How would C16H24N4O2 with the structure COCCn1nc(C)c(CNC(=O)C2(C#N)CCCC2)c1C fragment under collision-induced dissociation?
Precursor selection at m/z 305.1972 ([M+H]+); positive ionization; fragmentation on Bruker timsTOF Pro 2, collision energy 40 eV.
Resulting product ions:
<peaks>
pk 94.065 5 <C6H8N+>
pk 109.076 50 <C6H9N2+>
pk 123.092 11 <C7H11N2+>
pk 135.092 31 <C8H11N2+>
pk 155.118 7 <C8H15N2O+>
pk 167.118 100 <C9H15N2O+>
</peaks>
